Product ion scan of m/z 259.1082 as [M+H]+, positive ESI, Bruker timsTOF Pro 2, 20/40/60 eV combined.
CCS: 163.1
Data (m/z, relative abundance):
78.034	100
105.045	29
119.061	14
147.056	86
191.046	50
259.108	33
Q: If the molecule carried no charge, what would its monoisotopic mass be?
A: 258.1004
Q: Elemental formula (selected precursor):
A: C14H15N2O3+
Q: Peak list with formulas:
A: 191.046 C9H7N2O3+; 147.056 C8H7N2O+; 119.061 C7H7N2+
Q: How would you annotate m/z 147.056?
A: C8H7N2O+
Q: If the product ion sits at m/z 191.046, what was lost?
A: C5H8
Q: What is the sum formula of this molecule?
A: C14H14N2O3
Q: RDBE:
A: 9
Q: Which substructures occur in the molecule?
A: ester, pyridine, pyrimidine
Q: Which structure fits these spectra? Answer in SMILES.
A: C1(COC(=O)c2cnc3ccccn3c2=O)CCC1
